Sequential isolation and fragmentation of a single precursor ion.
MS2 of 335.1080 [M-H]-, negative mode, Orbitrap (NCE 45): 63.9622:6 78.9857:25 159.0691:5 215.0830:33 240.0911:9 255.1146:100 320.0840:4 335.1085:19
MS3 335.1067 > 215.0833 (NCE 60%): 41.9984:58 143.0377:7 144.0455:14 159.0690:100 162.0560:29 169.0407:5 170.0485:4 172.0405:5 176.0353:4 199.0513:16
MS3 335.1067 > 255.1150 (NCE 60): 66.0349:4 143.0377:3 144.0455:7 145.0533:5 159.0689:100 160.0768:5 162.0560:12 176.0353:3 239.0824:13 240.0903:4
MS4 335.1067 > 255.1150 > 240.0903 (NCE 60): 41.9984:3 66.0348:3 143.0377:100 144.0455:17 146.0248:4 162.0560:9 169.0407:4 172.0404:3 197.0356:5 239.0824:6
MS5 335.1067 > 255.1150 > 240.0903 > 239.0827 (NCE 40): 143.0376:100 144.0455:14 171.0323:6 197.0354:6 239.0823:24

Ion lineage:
C16H19N2O4S- -(C4H8O2S)-> C12H11N2O2-
C16H19N2O4S- -(CH4O2S)-> C15H15N2O2- -(CH3)-> C14H12N2O2- -(H)-> C14H11N2O2-
Question: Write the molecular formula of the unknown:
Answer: C16H20N2O4S
Question: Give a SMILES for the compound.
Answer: CC1(C)C(=O)Nc2ccc(C(=O)N3CCC(S(C)(=O)=O)C3)cc21
Question: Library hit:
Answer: 5-(3-methanesulfonylpyrrolidine-1-carbonyl)-3,3-dimethyl-2,3-dihydro-1H-indol-2-one
